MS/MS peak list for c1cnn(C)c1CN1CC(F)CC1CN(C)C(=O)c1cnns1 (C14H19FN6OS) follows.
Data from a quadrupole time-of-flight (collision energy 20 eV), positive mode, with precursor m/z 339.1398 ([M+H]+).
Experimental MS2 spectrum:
95.0609 999 C5H7N2+
171.0931 42 C8H12FN2O+
179.0279 33 C8H7N2OS+
215.0651 53 C9H12FN2OS+
216.0729 167
229.0781 43
311.1342 46
339.1407 238 C14H20FN6OS+
